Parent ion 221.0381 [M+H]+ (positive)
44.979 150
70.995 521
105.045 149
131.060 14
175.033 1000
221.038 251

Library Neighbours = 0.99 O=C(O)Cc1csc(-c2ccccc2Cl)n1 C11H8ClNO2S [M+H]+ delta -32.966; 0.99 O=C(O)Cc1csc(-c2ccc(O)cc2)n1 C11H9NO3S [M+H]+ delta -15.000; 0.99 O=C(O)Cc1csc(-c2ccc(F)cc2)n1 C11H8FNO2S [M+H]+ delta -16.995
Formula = C10H8N2O2S
Fragments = 175.033 C9H7N2S+
Groups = carboxylic acid; pyridine; thiazole
Smiles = O=C(O)Cc1csc(-c2ccccn2)n1
Instrument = Orbitrap ID-X
Collision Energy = stepped or merged NCE 20/30/60
